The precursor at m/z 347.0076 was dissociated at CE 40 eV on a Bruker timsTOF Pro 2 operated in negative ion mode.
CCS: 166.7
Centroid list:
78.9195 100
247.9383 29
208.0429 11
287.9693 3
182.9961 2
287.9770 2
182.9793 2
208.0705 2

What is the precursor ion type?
[M-H]-
Theoretical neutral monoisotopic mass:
348.0143
Neutral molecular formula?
C12H17BrN2O3S
Deduce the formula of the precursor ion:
C12H16BrN2O3S-
To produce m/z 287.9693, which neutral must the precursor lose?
C2H5NO
Index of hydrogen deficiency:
5
Does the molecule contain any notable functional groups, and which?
amide; sulfonamide; benzene ring; aryl bromide
Please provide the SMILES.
Cc1ccc(S(=O)(=O)NC(C)(C)CC(N)=O)c(Br)c1
